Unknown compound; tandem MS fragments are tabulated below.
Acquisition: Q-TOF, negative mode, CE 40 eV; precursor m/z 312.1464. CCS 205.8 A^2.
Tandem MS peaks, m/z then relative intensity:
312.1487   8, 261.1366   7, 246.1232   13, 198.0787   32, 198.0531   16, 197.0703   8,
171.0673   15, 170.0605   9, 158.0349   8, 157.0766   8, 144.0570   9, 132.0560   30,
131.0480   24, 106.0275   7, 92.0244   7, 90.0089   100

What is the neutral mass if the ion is [M-H]-? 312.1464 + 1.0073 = 313.1537 Da.
Within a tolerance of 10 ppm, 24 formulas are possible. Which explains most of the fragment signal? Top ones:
C16H19N5O2 -0.6 ppm, 100%
C11H20ClN9 +2.1 ppm, 84%
C14H18F3N5 +7.2 ppm, 86%
Chosen: C16H19N5O2. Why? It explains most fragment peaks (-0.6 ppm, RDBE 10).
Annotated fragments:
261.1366 C13H17N4O2-, loss of C3HN
198.0787 C10H8N5-, loss of C6H10O2
171.0673 C9H7N4-, loss of C7H11NO2
170.0605 C11H8NO-, loss of C5H10N4O
92.0244 C4H2N3-, loss of C12H16N2O2
90.0089 C4N3-, loss of C12H18N2O2
For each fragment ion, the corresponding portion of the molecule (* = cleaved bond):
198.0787 *Nc1ccc(-n2ncc(C#N)c2N)cc1
171.0673 *Nc1ccc(-n2ncc(*)c2N)cc1
92.0244 *c1c(C#N)cnn1*
90.0089 *c1c(C#N)cnn1*
Answer: C16H19N5O2, CCOC(CC)C(=O)Nc1ccc(-n2ncc(C#N)c2N)cc1
